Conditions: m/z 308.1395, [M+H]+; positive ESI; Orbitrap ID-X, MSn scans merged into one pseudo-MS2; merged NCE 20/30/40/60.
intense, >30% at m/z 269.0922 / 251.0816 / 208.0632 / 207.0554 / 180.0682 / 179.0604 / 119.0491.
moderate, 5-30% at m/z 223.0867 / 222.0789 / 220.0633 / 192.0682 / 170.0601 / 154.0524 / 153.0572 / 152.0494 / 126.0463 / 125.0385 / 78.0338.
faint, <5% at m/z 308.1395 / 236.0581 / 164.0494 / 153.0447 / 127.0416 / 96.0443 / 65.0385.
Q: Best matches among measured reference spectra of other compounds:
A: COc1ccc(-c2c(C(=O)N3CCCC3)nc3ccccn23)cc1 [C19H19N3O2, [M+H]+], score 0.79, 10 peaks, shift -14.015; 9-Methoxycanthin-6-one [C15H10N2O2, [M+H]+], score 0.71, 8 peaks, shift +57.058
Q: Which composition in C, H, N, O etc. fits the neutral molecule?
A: C18H17N3O2
Q: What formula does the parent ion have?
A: C18H18N3O2+
Q: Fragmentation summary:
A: 251.0816 C15H11N2O2+, 222.0789 C14H10N2O+, 220.0633 C14H8N2O+, 208.0632 C13H8N2O+, 207.0554 C13H7N2O+, 192.0682 C13H8N2+, 180.0682 C12H8N2+, 179.0604 C12H7N2+
Q: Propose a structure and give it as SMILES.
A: COc1ccc(-c2c(C(=O)NC3CC3)nc3ccccn23)cc1
